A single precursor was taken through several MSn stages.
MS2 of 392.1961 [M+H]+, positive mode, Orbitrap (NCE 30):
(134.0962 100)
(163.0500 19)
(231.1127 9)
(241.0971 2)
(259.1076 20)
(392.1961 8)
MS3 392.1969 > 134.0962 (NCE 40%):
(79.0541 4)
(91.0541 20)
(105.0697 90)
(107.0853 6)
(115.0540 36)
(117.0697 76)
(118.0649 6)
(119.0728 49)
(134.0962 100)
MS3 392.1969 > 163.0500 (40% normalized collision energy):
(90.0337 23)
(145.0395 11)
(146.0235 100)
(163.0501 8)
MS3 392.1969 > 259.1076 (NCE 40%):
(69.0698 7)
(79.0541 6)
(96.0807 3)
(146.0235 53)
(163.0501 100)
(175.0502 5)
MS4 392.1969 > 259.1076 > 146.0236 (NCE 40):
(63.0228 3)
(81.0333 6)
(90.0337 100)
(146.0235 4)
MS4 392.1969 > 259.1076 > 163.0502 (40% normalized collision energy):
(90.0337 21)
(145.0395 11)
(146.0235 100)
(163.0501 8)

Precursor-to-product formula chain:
C23H26N3O3+ -(C14H14N2O3)-> C9H12N+
C23H26N3O3+ -(C15H19NO)-> C8H7N2O2+
C23H26N3O3+ -(C9H11N)-> C14H15N2O3+ -(C6H11NO)-> C8H4NO2+
C23H26N3O3+ -(C9H11N)-> C14H15N2O3+ -(C6H8O)-> C8H7N2O2+
formula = C23H25N3O3
smiles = O=C(CCCCCn1c(=O)[nH]c2ccccc2c1=O)N1CCc2ccccc2C1
